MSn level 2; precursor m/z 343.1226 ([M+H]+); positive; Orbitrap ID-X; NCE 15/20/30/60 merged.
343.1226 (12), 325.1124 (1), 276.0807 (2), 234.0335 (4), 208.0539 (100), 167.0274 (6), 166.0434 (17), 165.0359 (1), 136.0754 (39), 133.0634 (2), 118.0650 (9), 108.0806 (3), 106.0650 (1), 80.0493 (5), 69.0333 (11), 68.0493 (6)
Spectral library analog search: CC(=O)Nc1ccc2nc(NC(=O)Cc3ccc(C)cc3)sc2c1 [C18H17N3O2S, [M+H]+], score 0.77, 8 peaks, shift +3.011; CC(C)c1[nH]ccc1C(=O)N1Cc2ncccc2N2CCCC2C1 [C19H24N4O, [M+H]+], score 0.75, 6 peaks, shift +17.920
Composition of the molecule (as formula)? C17H18N4O2S
What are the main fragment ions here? 208.0539 C9H10N3OS+, 166.0434 C7H8N3S+, 136.0754 C8H10NO+, 118.0650 C8H8N+, 69.0333 C4H5O+
Give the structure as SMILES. CC(=O)Nc1ccc2nc(NC(=O)CCCn3cccc3)sc2c1
